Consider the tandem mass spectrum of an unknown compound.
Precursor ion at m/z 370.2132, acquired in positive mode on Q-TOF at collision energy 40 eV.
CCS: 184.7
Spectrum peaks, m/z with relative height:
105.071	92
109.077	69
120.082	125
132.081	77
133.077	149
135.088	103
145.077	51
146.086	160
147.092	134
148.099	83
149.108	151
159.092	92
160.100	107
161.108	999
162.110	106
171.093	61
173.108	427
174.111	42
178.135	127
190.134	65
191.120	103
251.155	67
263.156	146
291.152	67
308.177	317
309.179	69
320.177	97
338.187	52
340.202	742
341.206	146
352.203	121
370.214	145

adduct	[M+H]+
neutral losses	CH2O (formaldehyde) to 340.202
formula	C21H27N3O3
smiles	COCc1cccc(CC(=O)N2CCc3c(ncn3C)C23CCOCC3)c1
